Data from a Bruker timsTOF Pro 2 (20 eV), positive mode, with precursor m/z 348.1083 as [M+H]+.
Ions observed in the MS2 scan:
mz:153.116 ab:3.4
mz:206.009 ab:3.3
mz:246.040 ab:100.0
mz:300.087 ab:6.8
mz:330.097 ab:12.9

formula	C15H19F2NO4S
smiles	O=S(=O)(c1cc(F)cc(F)c1)N1CCCC1C1COCCC1O
